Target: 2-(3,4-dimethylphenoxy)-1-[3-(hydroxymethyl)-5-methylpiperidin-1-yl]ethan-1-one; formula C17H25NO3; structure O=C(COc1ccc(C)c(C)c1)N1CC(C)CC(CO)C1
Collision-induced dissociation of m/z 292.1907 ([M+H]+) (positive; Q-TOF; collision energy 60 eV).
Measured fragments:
(77.0387 28) [C6H5+] (79.0546 33) [C6H7+] (81.0703 12) [C6H9+] (91.0545 24) [C7H7+] (96.0805 17) [C6H10N+] (98.0965 100) [C6H12N+] (103.0543 14) [C8H7+] (105.0700 37) [C8H9+] (107.0487 8) [C7H7O+] (110.0963 8) [C7H12N+] (114.0914 34) [C6H12NO+] (140.1073 23) [C8H14NO+]
CCS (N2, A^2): 175.7
